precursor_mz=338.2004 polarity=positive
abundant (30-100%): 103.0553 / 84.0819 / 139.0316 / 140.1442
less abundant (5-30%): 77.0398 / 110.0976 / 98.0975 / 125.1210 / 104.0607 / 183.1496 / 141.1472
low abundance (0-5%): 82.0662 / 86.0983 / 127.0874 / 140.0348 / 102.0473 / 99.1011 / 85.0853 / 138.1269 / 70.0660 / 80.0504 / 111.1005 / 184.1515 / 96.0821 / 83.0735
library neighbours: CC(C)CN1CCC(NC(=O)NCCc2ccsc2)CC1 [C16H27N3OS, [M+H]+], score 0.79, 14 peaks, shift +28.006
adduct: [M+H]+
formula: C18H28ClN3O
fragments: 140.1442 C9H18N+; 139.0316 C8H8Cl+; 103.0553 C8H7+; 84.0819 C5H10N+; 77.0398 C6H5+
rdbe: 6
groups: tertiary amine, urea, benzene ring, piperidine, aryl chloride
smiles: CC(C)CN1CCC(NC(=O)NC(C)c2ccccc2Cl)CC1
instrument: Bruker timsTOF Pro 2
collision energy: 60 eV
ccs: 181.3
